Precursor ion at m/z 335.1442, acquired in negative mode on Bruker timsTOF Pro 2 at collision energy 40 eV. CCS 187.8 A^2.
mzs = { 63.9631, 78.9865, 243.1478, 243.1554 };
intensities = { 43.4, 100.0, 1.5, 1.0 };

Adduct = [M-H]-
Formula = C17H24N2O3S
Name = N-(1,1-dioxo-1lambda6-thiolan-3-yl)-4-(2-methylphenyl)piperidine-1-carboxamide
Smiles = Cc1ccccc1C1CCN(C(=O)NC2CCS(=O)(=O)C2)CC1
